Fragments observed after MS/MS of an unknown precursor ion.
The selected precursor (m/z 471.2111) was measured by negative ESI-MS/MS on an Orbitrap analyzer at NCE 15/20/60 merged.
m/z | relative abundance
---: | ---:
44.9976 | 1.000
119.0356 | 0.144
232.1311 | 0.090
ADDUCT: [M+HCOO]-
NEUTRAL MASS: 426.2128
FORMULA: C20H26N8O3
RDBE: 12
SMILES: CCn1nnc2c(N3CCN(C(=O)NCc4ccc(OC)c(OC)c4)CC3)ncnc21
